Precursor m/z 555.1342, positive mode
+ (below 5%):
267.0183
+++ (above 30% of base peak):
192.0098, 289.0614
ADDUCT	[2M+Na]+
FORMULA	C12H14N2O3S
PRECURSOR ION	C24H28N4NaO6S2+
FRAGMENTS	289.0614 C12H14N2NaO3S+
SMILES	O=C(O)C1CCCN1C(=O)c1csc(C2CC2)n1
INSTRUMENT	Bruker timsTOF Pro 2
COLLISION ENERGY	60 eV
CCS	219.7
